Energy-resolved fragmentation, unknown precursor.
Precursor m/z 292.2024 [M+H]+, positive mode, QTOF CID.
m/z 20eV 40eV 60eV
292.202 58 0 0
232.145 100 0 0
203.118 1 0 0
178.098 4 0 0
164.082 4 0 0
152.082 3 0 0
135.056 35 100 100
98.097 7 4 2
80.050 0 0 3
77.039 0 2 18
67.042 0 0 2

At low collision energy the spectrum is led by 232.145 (C13H18N3O+); at high energy, 135.056 (C7H7N2O+) takes over.
For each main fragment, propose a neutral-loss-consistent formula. 232.145 C13H18N3O+; 135.056 C7H7N2O+; 77.039 C6H5+
Empirical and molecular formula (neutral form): C16H25N3O2
Identified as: 1-{1H,4H,5H,6H-cyclopenta[c]pyrazole-3-carbonyl}-4-propoxyazepane
Give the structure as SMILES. CCCOC1CCCN(C(=O)c2n[nH]c3c2CCC3)CC1
